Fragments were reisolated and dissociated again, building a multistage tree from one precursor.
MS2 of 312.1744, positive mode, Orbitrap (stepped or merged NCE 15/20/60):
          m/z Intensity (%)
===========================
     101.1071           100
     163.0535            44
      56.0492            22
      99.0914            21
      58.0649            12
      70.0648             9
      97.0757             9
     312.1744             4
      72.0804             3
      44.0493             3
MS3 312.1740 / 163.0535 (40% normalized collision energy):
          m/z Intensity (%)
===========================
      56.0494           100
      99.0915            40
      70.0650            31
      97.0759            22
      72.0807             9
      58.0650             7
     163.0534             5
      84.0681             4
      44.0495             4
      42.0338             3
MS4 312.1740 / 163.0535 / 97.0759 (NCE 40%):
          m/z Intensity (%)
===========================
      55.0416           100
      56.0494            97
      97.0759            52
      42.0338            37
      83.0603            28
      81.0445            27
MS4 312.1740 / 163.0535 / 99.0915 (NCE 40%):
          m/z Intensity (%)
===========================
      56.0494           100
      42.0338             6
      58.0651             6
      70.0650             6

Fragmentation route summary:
C15H26N3O2S+, minus C10H15N gives C5H11N2O2S+, minus H2O2S gives C5H9N2+
C15H26N3O2S+, minus C10H15N gives C5H11N2O2S+, minus O2S gives C5H11N2+
Adduct	[M+H]+
Formula	C15H25N3O2S
Smiles	CCC(CNS(=O)(=O)N1CCN(C)CC1)c1ccccc1
